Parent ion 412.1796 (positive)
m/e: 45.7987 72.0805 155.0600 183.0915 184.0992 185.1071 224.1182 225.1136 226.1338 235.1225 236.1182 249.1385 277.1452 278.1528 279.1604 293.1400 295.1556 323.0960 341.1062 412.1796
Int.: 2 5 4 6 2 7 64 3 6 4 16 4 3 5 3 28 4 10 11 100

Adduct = [M+H]+
Neutral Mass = 411.1729
Candidate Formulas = C19H27FN3O4P (0.0 ppm), C21H25N5O2S (-1.4 ppm), C15H24F3N5O5 (-1.5 ppm); 57 CHNOPSFCl formulas within 5 ppm
Formula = C21H25N5O2S
Fragments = 341.1062 C17H17N4O2S+; 323.0960 C17H15N4OS+; 185.1071 C12H13N2+; 183.0915 C12H11N2+; 72.0805 C4H10N+
Name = 3-[3,5-DIMETHYL-4-(PYRROLIDINE-1-SULFONYL)-1H-PYRAZOL-1-YL]-6-(4-ETHYLPHENYL)PYRIDAZINE
Smiles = CCc1ccc(-c2ccc(-n3nc(C)c(S(=O)(=O)N4CCCC4)c3C)nn2)cc1
Instrument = Orbitrap ID-X
Collision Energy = merged NCE 20/45/60
